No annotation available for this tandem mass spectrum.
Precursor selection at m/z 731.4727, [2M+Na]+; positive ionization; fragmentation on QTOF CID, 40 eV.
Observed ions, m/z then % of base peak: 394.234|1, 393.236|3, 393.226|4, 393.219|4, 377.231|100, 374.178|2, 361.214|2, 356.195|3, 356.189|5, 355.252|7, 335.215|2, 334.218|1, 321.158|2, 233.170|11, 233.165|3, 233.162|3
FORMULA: C21H30N4O
SMILES: Cc1ccc(CC2CN(C(=O)NC(C)Cc3c(C)nn(C)c3C)C2)cc1
